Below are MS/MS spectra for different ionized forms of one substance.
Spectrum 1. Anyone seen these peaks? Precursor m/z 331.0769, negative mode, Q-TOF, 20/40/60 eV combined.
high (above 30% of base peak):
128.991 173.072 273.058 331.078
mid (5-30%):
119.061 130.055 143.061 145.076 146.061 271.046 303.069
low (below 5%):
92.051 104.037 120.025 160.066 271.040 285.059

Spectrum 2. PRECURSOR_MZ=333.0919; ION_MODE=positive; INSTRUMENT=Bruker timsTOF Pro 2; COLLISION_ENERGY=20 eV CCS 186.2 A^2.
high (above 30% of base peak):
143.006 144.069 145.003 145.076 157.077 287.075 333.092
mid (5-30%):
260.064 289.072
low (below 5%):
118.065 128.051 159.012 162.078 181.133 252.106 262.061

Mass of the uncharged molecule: 332.0842 from 331.0769 as [M-H]-, 332.0846 from 333.0919 as [M+H]+.
formula	C16H14ClFN4O
fragments	from the [M+H]+ precursor, 143.006 C7H5ClF+
smiles	OCc1cn(-c2ccc(NCc3ccc(F)c(Cl)c3)cc2)nn1
